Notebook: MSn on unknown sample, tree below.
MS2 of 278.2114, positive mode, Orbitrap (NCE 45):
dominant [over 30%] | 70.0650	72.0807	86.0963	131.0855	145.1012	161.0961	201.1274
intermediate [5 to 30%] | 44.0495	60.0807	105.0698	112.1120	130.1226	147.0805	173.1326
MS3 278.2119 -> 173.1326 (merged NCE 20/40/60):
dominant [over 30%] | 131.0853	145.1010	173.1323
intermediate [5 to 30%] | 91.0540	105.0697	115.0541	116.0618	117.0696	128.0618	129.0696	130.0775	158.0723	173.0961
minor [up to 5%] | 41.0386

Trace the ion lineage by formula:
C17H28NO2+ -(C4H11NO2)-> C13H17+
Which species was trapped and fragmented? [M+H]+. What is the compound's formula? C17H27NO2. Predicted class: Benzenoids / Indanes. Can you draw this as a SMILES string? Cc1ccc(OCC(O)C(C)NC(C)C)c2c1CCC2. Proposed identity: Zenidolol.
